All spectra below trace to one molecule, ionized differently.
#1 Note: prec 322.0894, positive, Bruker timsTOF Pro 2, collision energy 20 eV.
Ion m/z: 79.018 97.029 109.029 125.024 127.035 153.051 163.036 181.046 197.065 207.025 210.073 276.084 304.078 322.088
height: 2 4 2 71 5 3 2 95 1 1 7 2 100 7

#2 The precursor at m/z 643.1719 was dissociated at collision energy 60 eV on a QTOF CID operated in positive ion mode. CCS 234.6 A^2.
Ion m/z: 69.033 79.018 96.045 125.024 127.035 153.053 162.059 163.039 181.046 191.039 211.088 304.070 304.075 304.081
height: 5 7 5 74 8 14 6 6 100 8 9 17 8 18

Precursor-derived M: 321.0821 from 322.0894 as [M+H]+, 321.0823 from 643.1719 as [2M+H]+.
1. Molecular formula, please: C16H13F2NO4
2. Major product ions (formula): from the [M+H]+ precursor, 304.078 C16H12F2NO3+; 210.073 C11H10F2NO+; 181.046 C10H7F2O+; 127.035 C7H5F2+; 125.024 C6H5O3+
3. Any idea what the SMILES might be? O=C(O)c1ccc(CNC(=O)C2CC2c2ccc(F)c(F)c2)o1
